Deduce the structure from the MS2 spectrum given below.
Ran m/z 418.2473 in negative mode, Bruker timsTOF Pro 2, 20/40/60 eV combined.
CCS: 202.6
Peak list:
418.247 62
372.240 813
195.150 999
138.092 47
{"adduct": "[M+HCOO]-", "neutral_mass": "373.2478", "fragments": "372.240 C20H30N5O2-; 195.150 C11H19N2O-; 138.092 C8H12NO-", "formula": "C20H31N5O2", "smiles": "CC(=O)N1CCN(C(=O)NCc2cnc3n2CCCC3)CC12CCCCC2", "name": "1-acetyl-N-({5H,6H,7H,8H-imidazo[1,2-a]pyridin-3-yl}methyl)-1,4-diazaspiro[5.5]undecane-4-carboxamide"}
